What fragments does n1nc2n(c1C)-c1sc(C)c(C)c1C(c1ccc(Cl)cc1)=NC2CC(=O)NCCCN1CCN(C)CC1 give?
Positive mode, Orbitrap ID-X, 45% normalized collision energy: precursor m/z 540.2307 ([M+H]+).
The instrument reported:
440.131   95 (C22H23ClN5OS+); 383.073   100 (C19H16ClN4OS+); 355.077   51 (C18H16ClN4S+); 341.062   73 (C17H14ClN4S+);
314.052   30 (C16H13ClN3S+); 158.165   22 (C8H20N3+); 141.138   46 (C8H17N2+); 113.107   16 (C6H13N2+)
